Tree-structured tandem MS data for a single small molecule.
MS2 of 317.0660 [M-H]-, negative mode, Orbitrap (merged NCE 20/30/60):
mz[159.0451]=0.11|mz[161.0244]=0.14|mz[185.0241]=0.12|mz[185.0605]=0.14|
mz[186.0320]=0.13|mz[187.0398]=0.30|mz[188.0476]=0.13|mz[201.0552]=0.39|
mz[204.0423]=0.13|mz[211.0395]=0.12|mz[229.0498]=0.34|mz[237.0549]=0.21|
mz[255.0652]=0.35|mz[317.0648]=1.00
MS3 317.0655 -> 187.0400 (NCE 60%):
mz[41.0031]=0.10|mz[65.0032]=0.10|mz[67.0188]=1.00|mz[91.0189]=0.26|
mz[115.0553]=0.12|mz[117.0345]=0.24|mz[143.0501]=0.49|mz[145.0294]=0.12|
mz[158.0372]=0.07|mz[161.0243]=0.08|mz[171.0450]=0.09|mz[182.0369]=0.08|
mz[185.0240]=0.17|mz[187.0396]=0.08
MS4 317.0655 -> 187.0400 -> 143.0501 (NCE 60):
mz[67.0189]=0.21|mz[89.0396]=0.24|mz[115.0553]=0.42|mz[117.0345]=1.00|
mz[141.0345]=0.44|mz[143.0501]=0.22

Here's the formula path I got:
C16H13O7- -(C5H6O4)-> C11H7O3- -(CO2)-> C10H7O-
{"formula": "C16H14O7", "class": "Organoheterocyclic compounds > Naphthopyrans > Naphthopyranones", "name": "Nanaomycin E", "smiles": "C123OC1(CC(CC(=O)O)OC2C)C(=O)c1cccc(O)c1C3=O"}
